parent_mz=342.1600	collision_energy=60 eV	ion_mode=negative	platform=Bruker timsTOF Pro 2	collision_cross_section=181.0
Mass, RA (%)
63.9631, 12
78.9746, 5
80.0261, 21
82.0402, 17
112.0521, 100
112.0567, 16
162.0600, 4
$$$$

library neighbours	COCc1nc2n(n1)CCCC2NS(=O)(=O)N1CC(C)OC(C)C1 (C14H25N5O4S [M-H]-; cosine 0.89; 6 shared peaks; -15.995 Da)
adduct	[M-H]-
formula	C14H25N5O3S
fragments	162.0600 C6H12NO2S-; 112.0521 C4H6N3O-; 82.0402 C3H4N3-; 80.0261 C3H2N3-; 78.9746 HNO2S-; 63.9631 O2S-
rdbe	5
smiles	COCc1nc2n(n1)CCCC2NS(=O)(=O)N1CCCCCC1
name	N-[2-(methoxymethyl)-5H,6H,7H,8H-[1,2,4]triazolo[1,5-a]pyridin-8-yl]azepane-1-sulfonamide
